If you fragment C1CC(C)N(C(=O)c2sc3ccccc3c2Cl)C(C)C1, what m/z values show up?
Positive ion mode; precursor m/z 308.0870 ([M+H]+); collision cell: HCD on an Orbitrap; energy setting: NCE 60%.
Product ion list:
[55.0541, 18]|[134.0183, 3]|[166.9716, 14]|[168.9873, 3]|[194.9664, 100]|[211.9931, 3]
